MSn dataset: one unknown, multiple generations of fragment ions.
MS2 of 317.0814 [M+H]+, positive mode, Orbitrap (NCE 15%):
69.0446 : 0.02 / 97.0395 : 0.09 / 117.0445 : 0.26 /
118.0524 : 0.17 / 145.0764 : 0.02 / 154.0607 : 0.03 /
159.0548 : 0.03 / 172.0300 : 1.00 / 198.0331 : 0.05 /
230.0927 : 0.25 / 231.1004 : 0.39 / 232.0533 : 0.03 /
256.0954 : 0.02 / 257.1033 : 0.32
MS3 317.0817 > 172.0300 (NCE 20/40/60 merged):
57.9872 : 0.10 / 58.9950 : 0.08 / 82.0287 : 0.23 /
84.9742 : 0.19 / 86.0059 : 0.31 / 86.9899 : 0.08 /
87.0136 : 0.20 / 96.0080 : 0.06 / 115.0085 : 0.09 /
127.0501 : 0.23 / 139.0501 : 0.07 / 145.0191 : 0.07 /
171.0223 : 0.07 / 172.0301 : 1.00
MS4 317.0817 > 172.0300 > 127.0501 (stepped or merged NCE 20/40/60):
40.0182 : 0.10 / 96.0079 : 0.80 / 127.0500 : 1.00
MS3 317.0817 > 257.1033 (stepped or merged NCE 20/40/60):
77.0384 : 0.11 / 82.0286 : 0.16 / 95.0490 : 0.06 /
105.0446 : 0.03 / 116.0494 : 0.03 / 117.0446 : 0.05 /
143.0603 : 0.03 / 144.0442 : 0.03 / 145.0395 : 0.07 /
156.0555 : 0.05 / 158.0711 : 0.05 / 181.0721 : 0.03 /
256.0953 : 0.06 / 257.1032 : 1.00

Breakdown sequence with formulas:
C13H13N6O2S+ -(C7H5N4)-> C6H8N2O2S+ -(CHS)-> C5H7N2O2+
C13H13N6O2S+ -(N2S)-> C13H13N4O2+
1. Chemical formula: C13H12N6O2S
2. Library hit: 1,3-dimethyl-6-[(1-phenyl-1H-tetraazol-5-yl)sulfanyl]-2,4(1H,3H)-pyrimidinedione
3. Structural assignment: Cn1c(Sc2nnnn2-c2ccccc2)cc(=O)n(C)c1=O
